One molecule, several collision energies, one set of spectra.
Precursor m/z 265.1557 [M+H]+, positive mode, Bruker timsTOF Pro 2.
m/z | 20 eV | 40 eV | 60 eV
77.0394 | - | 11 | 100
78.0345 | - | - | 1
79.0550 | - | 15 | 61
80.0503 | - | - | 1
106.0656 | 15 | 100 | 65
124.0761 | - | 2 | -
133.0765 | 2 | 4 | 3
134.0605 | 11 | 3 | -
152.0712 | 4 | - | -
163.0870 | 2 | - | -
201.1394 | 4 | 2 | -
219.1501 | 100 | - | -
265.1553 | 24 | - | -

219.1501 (C13H19N2O+) is most intense at low collision energy but is overtaken by 77.0394 (C6H5+) at high collision energy.
Fragments	219.1501 C13H19N2O+; 134.0605 C8H8NO+; 106.0656 C7H8N+; 79.0550 C6H7+; 77.0394 C6H5+
Formula	C14H20N2O3
Smiles	n1c(C)cc(C)cc1C(=O)NC(CC(C)C)C(=O)O
